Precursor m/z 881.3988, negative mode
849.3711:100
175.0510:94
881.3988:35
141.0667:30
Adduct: [M-H]-
Formula: C49H54N8O8
Smiles: COCC1CC(c2ncc(-c3ccc4c(c3)COc3cc5c(ccc6[nH]c(C7CCC(C)N7C(=O)C(NC(=O)OC)C(C)C)nc65)cc3-4)[nH]2)N(C(=O)C(NC(=O)OC)c2ccccc2)C1
Name: Velpatasvir
Instrument: Orbitrap ID-X
Collision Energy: merged NCE 15/20/60
